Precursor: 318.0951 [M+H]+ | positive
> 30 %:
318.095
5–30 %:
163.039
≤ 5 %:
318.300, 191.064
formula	C14H14F3NO4
smiles	COC(=O)c1ccc(C(=O)N2CC(OCC(F)(F)F)C2)cc1
instrument	Orbitrap ID-X
collision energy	NCE 20
